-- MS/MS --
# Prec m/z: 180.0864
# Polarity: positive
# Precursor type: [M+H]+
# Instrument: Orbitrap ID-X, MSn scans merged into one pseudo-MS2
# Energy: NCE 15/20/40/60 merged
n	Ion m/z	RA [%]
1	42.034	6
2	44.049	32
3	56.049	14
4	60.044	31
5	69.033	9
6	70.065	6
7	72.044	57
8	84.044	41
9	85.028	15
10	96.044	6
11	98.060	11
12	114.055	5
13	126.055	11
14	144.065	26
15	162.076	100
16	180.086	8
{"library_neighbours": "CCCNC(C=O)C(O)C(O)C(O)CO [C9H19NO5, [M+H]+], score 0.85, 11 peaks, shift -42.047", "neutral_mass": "179.0794", "candidate_formulas": "C6H13NO5 (-1.4 ppm)", "formula": "C6H13NO5", "fragments": "162.076 C6H12NO4+; 144.065 C6H10NO3+; 85.028 C4H5O2+; 84.044 C4H6NO+; 72.044 C3H6NO+; 60.044 C2H6NO+; 56.049 C3H6N+; 44.049 C2H6N+", "rdbe": "1", "class": "Organooxygen compounds", "smiles": "NC(C(O)C=O)C(O)C(O)CO", "name": "Kanosamine"}
